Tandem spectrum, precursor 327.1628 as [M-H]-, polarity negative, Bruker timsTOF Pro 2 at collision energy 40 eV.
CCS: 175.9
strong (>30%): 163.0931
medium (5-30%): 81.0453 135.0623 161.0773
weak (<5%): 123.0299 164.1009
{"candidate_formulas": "C18H21FN4O (+0.4 ppm), C14H27ClF2N2O2 (-8.6 ppm), C10H22F2N6O4 (+9.2 ppm); 40 CHNOPSFCl formulas within 10 ppm", "formula": "C18H21FN4O", "fragments": "163.0931 C11H12F-; 161.0773 C11H10F-; 135.0623 C9H8F-; 123.0299 C4H3N4O-", "smiles": "O=C(NCc1nncn1C1CC1)C1(c2cccc(F)c2)CCCC1"}
